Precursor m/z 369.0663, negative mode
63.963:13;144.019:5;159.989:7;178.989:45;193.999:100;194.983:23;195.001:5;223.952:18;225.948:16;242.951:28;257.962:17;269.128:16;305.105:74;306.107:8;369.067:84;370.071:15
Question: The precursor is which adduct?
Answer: [M-H]-
Question: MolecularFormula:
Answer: C14H18ClF3N2O2S
Question: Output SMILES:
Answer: CCN1CCCC(NS(=O)(=O)c2ccc(Cl)c(C(F)(F)F)c2)C1
Question: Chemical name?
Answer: 4-chloro-N-(1-ethylpiperidin-3-yl)-3-(trifluoromethyl)benzene-1-sulfonamide
Question: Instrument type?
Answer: Bruker timsTOF Pro 2
Question: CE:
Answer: 40 eV
Question: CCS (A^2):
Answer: 178.4
